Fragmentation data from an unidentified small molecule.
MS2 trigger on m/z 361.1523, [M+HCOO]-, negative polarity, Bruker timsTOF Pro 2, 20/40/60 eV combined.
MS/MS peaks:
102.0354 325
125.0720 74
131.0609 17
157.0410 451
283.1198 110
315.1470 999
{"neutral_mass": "316.1535", "precursor_ion": "C17H21N4O5-", "fragments": "315.1470 C16H19N4O3-, 157.0410 C9H5N2O-, 102.0354 C7H4N-", "neutral_losses": "CH2O2 (formic acid from the adduct) to 315.1470", "formula": "C16H20N4O3", "rdbe": "9", "groups": "methoxy, nitrile, urea, carbamate, benzene ring, piperidine", "smiles": "COC(=O)N1CCCC(NC(=O)NCc2ccc(C#N)cc2)C1"}
